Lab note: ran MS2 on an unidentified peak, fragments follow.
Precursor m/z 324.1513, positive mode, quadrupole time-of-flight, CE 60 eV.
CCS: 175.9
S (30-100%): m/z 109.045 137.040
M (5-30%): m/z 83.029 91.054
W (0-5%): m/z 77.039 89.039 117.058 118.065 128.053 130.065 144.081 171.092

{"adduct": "[M+H]+", "neutral_mass": "323.1434", "precursor_ion": "C19H19FN3O+", "fragments": "171.092 C11H11N2+; 137.040 C8H6FO+; 109.045 C7H6F+; 91.054 C7H7+; 89.039 C7H5+; 77.039 C6H5+", "diagnostic_ions": "109.045 = fluorobenzyl; 77.039 = phenyl", "formula": "C19H18FN3O", "rdbe": "12", "groups": "amide, benzene ring, pyrazole, aryl fluoride", "smiles": "Cc1cccc(C(=O)NCCc2ccn(-c3ccccc3)n2)c1F"}
